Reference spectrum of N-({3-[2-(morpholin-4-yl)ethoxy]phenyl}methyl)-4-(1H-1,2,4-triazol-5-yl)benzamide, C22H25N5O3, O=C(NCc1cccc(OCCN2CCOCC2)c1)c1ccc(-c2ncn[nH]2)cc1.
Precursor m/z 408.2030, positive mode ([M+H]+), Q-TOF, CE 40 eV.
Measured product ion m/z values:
[84.0812, 6 = C5H10N+; 86.0967, 2 = C5H12N+; 112.0762, 24 = C6H10NO+; 114.0921, 100 = C6H12NO+; 133.0652, 3 = C9H9O+; 135.0814, 3 = C9H11O+; 144.0564, 6 = C8H6N3+; 172.0516, 61 = C9H6N3O+; 220.1339, 11 = C13H18NO2+; 408.2046, 5 = C22H26N5O3+]
CCS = 198.1
